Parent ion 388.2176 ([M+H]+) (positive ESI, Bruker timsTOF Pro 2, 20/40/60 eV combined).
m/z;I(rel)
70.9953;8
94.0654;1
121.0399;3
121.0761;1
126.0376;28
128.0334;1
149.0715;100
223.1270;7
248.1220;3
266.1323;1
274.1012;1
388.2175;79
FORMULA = C20H29N5OS
SMILES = CCc1nc(CN2CCC(CNC(=O)c3cnn4c3CCCC4)CC2)cs1
